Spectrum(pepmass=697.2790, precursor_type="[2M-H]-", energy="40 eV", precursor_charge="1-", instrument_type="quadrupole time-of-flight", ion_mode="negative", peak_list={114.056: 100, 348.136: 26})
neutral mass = 349.1426
formula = C20H19N3O3
precursor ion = C40H37N6O6-
fragments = 348.136 C20H18N3O3-; 114.056 C5H8NO2-
rdbe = 13
groups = carboxylic acid; nitrile; urea; benzene ring; pyrrolidine
smiles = N#Cc1ccccc1-c1ccc(CNC(=O)N2CCC(C(=O)O)C2)cc1
name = 1-[({2'-cyano-[1,1'-biphenyl]-4-yl}methyl)carbamoyl]pyrrolidine-3-carboxylic acid
